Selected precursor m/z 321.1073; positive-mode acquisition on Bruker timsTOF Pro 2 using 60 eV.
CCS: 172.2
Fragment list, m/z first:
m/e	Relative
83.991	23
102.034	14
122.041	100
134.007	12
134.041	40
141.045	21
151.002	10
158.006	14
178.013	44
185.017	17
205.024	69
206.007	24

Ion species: [M+H]+
Neutral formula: C16H17FN2O2S
Report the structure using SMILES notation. CC1(C)COCCN1C(=O)c1csc(-c2ccccc2F)n1
Q: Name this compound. 4-[2-(2-fluorophenyl)-1,3-thiazole-4-carbonyl]-3,3-dimethylmorpholine
